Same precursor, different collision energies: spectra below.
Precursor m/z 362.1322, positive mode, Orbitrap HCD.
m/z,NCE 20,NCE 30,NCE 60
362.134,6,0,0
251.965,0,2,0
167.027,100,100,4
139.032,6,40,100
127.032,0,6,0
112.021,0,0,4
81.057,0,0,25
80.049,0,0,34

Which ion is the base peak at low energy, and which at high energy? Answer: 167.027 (C7H7N2OS+) and 139.032 (C6H7N2S+), respectively.
adduct: [M+H]+
formula: C21H19N3OS
smiles: Cc1ccnc(SCC(=O)N2c3ccccc3CCc3ccccc32)n1
